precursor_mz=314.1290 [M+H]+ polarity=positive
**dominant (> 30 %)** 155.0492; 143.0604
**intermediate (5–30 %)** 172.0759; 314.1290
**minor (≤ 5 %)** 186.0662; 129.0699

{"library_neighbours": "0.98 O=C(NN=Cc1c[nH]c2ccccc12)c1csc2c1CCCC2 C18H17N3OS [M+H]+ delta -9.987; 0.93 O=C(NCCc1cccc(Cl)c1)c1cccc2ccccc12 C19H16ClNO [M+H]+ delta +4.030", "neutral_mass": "313.1215", "candidate_formulas": "C12H17ClFN7 (-0.2 ppm), C20H15N3O (+0.7 ppm), C12H16F5N3O (+1.2 ppm), C10H21FN3O5P (+4.6 ppm), C18H20NO2P (-4.6 ppm); 20 CHNOPSFCl formulas within 5 ppm", "formula": "C20H15N3O", "fragments": "186.0662 C10H8N3O+, 172.0759 C11H10NO+, 155.0492 C11H7O+, 143.0604 C9H7N2+", "smiles": "O=C(NN=Cc1c[nH]c2ccccc12)c1cccc2ccccc12", "instrument": "Orbitrap ID-X", "collision_energy": "NCE 30%"}
